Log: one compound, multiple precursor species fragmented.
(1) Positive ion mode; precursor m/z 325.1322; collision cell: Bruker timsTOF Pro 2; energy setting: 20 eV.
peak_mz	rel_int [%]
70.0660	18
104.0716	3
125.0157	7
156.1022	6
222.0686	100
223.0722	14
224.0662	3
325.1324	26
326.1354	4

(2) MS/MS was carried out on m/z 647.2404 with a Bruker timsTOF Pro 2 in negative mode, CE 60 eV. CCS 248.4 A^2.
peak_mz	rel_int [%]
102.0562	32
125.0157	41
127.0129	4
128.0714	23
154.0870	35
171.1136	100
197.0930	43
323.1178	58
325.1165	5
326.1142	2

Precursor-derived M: 324.1249 from 325.1322 as [M+H]+; 324.1238 from 647.2404 as [2M-H]-.
1. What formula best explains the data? C16H21ClN2O3
2. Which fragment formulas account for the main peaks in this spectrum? from the [M+H]+ precursor, 222.0686 C12H13ClNO+; 156.1022 C8H14NO2+; 125.0157 C7H6Cl+; 70.0660 C4H8N+
3. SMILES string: CCN(CC(=O)O)C1CC(NC(=O)Cc2ccccc2Cl)C1
